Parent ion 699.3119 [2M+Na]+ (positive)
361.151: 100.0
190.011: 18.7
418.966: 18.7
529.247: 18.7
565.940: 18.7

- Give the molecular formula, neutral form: C20H22N2O3
- how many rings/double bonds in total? 11
- Instrument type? Bruker timsTOF Pro 2
- Collision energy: 40 eV
- Collision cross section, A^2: 242.4
